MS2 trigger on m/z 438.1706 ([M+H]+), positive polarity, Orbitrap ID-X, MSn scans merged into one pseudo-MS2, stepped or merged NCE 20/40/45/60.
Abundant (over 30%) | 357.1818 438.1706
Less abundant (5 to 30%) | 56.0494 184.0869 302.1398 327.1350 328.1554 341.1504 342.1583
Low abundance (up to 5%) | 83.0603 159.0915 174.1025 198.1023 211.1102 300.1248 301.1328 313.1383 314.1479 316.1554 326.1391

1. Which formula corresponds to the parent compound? C21H23N7O2S
2. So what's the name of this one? Pazopanib
3. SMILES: Cc1ccc(Nc2nccc(N(C)c3ccc4c(C)n(C)nc4c3)n2)cc1S(N)(=O)=O
